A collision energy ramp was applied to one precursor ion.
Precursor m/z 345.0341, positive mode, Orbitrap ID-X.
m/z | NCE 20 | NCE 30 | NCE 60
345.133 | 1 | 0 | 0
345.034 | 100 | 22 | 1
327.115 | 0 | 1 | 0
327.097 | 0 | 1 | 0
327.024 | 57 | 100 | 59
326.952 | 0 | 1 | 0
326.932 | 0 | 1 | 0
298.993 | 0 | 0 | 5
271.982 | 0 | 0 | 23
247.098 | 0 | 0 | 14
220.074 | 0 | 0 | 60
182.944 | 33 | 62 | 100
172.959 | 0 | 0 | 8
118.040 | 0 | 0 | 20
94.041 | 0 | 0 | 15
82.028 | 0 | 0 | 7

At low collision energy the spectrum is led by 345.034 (C15H14BrN4O+); at high energy, 182.944 (C7H4BrO+) takes over.
1. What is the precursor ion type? [M+H]+
2. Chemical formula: C15H13BrN4O
3. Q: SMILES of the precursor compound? CCc1nc2c(NC(=O)c3ccccc3Br)cccn2n1
4. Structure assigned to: 2-BROMO-N-{2-ETHYL-[1,2,4]TRIAZOLO[1,5-A]PYRIDIN-8-YL}BENZAMIDE
